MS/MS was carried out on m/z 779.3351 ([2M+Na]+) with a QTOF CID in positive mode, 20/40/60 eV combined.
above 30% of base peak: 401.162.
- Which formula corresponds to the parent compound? C18H26N4O3S
- What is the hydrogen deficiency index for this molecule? 8
